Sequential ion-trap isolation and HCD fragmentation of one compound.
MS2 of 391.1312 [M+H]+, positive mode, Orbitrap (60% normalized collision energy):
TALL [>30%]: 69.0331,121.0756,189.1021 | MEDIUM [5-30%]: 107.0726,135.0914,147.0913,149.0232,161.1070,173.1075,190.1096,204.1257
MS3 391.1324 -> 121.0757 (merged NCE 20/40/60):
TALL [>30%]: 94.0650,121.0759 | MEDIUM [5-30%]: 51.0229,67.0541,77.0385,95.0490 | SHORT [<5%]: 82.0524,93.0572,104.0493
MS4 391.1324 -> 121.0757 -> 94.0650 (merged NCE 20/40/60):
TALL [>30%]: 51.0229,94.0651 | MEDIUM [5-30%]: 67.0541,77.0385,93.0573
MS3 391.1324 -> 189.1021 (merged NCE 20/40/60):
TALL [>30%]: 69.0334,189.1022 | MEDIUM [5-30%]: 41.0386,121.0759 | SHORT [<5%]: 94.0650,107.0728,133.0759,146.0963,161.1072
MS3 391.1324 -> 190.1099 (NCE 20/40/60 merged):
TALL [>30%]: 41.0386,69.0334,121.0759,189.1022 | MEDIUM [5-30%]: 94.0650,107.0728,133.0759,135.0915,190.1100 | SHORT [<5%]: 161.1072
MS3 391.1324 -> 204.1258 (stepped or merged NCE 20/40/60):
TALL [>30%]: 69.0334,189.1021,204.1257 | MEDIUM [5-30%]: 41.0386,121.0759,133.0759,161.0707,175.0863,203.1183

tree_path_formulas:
C19H23N2O5S+ -(C12H14O5S)-> C7H9N2+ -(CHN)-> C6H8N+
C19H23N2O5S+ -(C8H10O4S)-> C11H13N2O+
C19H23N2O5S+ -(C8H9O4S)-> C11H14N2O+
formula: C19H22N2O5S
smiles: COc1ccc(S(=O)(=O)Nc2ccc(N3CCCC3=O)c(C)c2)cc1OC
